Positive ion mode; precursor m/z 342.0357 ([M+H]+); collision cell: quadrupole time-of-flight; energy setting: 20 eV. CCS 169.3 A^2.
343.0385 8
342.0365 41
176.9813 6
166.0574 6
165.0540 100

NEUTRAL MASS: 341.0282
CANDIDATE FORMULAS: C13H9F2N3O4S (+0.7 ppm), C9H12ClN3O9 (+6.5 ppm), C11H9ClFN7OS (+6.6 ppm), C21H8FNOS (-7.7 ppm); 117 CHNOPSFCl formulas within 10 ppm
FORMULA: C13H9F2N3O4S
FRAGMENTS: 176.9813 C6H3F2O2S+
RDBE: 10
SMILES: Cc1occc1-c1nnc(NS(=O)(=O)c2cc(F)ccc2F)o1
NAME: 2,5-difluoro-N-[5-(2-methylfuran-3-yl)-1,3,4-oxadiazol-2-yl]benzene-1-sulfonamide
